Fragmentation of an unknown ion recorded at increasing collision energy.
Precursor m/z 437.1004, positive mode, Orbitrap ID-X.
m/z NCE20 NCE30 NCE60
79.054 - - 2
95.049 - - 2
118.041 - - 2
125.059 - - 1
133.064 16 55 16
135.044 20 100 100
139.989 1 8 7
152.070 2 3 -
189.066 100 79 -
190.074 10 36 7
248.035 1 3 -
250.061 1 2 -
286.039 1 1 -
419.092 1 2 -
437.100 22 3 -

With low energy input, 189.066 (C10H9N2O2+) is the prominent product ion; with high energy input, 135.044 (C8H7O2+) is.
adduct	[M+H]+
fragments	189.066 C10H9N2O2+, 135.044 C8H7O2+
formula	C22H17ClN4O4
name	2-CHLORO-N-(4-{[5-(4-METHOXYPHENYL)-1,3,4-OXADIAZOL-2-YL]METHOXY}PHENYL)PYRIDINE-3-CARBOXAMIDE
smiles	COc1ccc(-c2nnc(COc3ccc(NC(=O)c4cccnc4Cl)cc3)o2)cc1
